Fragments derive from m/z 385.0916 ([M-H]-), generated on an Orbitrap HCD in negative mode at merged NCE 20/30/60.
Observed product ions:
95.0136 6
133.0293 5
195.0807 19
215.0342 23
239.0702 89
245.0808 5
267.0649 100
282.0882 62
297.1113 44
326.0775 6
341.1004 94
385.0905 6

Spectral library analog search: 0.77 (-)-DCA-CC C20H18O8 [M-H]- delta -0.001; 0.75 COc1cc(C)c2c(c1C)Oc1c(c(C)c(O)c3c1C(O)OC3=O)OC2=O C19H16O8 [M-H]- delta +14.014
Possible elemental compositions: C20H17F2N2O2P (-1.8 ppm), C14H11FN10O3 (-2.8 ppm), C20H18O8 (-3.3 ppm), C15H22Cl2F2N2O3 (+3.4 ppm); 84 CHNOPSFCl formulas within 5 ppm
Provide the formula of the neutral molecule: C20H18O8
Key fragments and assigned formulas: 341.1004 C19H17O6-; 297.1113 C18H17O4-; 282.0882 C17H14O4-; 267.0649 C16H11O4-; 239.0702 C15H11O3-
SMILES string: COc1cc(C2=CC(=O)OC2CC(=O)O)c(OC)c(O)c1-c1ccc(O)cc1
State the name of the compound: 2-[3-[3-hydroxy-4-(4-hydroxyphenyl)-2,5-dimethoxyphenyl]-5-oxo-2H-furan-2-yl]acetic acid
